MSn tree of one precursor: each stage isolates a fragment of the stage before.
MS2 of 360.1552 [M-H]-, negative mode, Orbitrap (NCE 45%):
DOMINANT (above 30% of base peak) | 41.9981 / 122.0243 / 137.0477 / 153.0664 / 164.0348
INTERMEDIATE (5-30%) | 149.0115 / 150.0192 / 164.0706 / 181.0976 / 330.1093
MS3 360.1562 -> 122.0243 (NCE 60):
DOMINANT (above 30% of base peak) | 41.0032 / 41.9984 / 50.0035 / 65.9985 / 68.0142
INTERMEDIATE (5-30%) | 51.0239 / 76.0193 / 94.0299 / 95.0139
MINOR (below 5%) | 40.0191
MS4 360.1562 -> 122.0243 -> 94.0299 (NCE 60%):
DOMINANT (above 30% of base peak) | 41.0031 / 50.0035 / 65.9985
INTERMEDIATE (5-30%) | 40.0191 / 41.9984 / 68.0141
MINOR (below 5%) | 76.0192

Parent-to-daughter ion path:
C18H22N3O5- -(C12H18N2O3)-> C6H4NO2- -(CO)-> C5H4NO-
FORMULA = C18H23N3O5
SMILES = COc1ccc(NC(=O)C(C)N2C(=O)NC3(CCCC3)C2=O)cc1OC
